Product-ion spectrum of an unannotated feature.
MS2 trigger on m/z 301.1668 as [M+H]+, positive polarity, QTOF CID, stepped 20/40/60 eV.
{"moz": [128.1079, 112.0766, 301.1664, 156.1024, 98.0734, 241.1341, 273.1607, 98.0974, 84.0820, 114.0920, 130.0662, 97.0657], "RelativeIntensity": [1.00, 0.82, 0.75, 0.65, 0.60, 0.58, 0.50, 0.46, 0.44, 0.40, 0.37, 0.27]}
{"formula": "C16H20N4O2", "smiles": "COCC1CCCN1C(=O)Cn1cc(-c2ccccc2)nn1"}
